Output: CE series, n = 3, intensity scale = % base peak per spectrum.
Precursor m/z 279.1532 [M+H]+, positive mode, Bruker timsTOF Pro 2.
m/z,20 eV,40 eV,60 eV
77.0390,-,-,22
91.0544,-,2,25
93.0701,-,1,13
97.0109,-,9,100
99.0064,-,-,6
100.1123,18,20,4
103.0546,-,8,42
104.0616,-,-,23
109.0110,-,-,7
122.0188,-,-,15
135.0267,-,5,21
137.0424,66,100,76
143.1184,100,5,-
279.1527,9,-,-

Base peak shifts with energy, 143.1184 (C7H15N2O+) first, then 97.0109 (C5H5S+) at the top of the ramp.
fragments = 143.1184 C7H15N2O+, 137.0424 C8H9S+, 135.0267 C8H7S+, 122.0188 C7H6S+, 100.1123 C6H14N+, 97.0109 C5H5S+
formula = C15H22N2OS
smiles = CCC1(CNC(=O)NC2CCCc3sccc32)CC1
name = 3-[(1-ethylcyclopropyl)methyl]-1-(4,5,6,7-tetrahydro-1-benzothiophen-4-yl)urea
